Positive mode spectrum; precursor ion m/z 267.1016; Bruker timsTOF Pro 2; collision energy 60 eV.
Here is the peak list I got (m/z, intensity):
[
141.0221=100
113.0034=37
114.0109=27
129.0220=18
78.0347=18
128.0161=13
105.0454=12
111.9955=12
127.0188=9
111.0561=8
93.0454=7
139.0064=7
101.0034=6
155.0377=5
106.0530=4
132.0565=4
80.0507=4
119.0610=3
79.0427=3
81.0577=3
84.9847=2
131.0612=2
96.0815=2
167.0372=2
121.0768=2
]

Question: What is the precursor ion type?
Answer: [M+H]+
Question: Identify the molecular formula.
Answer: C12H15ClN4O
Question: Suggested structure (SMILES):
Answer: CN1C(=O)NC2CN(c3ccncc3Cl)CCC21
